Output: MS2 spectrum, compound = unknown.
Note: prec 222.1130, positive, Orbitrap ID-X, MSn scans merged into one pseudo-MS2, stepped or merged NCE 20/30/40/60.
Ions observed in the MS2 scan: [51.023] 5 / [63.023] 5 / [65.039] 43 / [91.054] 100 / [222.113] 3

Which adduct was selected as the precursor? [M+H]+. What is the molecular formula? C12H15NO3. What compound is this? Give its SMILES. NCC(=O)CCC(=O)OCc1ccccc1. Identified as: benzyl 5-amino-4-oxopentanoate.
